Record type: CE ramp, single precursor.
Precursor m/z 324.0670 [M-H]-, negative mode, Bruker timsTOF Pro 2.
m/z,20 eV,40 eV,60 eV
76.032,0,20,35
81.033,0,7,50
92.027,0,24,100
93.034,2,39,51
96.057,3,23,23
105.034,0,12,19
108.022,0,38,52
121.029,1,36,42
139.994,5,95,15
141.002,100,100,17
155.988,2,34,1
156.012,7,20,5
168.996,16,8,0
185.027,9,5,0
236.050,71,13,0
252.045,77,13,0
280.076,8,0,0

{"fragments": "252.045 C10H10N3O3S-; 236.050 C10H10N3O2S-; 168.996 C7H5O3S-; 156.012 C6H6NO2S-; 141.002 C6H5O2S-; 139.994 C4H2N3OS-; 121.029 C7H5O2-; 105.034 C7H5O-", "formula": "C13H15N3O5S", "smiles": "CCOc1ccc(S(=O)(=O)Nc2ccn(C)n2)cc1C(=O)O"}
